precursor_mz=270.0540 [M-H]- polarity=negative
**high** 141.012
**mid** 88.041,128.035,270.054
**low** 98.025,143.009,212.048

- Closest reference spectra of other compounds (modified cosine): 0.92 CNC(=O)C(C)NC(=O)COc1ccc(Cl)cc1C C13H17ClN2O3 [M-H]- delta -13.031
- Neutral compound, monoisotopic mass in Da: 271.0611
- Formula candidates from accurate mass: C12H14ClNO4 (+0.5 ppm), C9H16F2NO2PS (+2.0 ppm), C13H9F4NO (-2.8 ppm); 30 CHNOPSFCl formulas within 10 ppm
- What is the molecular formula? C12H14ClNO4
- Deduce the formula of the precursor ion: C12H13ClNO4-
- Major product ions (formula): 141.012 C7H6ClO-; 128.035 C5H6NO3-; 88.041 C3H6NO2-
- Write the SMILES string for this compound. N(C(=O)COc1cccc(Cl)c1C)C(C)C(=O)O
- Which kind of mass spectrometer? Bruker timsTOF Pro 2
- Which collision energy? stepped 20/40/60 eV
- Collision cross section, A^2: 165.7
